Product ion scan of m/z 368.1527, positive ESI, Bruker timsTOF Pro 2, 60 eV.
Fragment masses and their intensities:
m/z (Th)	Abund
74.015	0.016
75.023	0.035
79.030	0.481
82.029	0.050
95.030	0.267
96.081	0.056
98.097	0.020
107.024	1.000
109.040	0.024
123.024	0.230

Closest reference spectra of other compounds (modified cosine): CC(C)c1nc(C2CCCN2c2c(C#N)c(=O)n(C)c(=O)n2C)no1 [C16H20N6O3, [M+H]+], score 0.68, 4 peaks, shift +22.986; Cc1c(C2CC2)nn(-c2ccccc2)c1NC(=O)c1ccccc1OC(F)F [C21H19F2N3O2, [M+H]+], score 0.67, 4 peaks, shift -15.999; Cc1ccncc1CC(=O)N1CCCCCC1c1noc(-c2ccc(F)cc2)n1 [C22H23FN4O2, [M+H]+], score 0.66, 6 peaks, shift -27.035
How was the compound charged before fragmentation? [M+H]+
Monoisotopic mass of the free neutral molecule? 367.1445
From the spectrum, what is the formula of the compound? C19H18FN5O2
Precursor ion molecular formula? C19H19FN5O2+
Translate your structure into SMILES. O=C(c1cncnc1)N1CCCCCC1c1noc(-c2ccc(F)cc2)n1
What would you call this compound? 2-[5-(4-fluorophenyl)-1,2,4-oxadiazol-3-yl]-1-(pyrimidine-5-carbonyl)azepane
